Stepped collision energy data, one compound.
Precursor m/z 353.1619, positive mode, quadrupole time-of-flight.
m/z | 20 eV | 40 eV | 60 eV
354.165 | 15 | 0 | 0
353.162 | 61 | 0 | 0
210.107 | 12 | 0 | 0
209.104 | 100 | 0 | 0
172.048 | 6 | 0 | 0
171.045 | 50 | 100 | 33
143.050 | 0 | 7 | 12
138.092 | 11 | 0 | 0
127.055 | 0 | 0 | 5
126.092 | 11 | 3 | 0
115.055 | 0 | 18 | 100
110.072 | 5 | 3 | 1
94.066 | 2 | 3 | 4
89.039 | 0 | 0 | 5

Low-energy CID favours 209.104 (C9H13N4O2+), whereas high-energy CID favours 115.055 (C9H7+).
1. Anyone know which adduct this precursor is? [M+H]+
2. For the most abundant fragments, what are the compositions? 209.104 C9H13N4O2+, 171.045 C11H7O2+, 143.050 C10H7O+, 138.092 C8H12NO+, 115.055 C9H7+
3. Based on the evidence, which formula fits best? C19H20N4O3
4. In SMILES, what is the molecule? COC1CN(C(=O)c2occc2-c2ccccc2)CC1c1cn(C)nn1
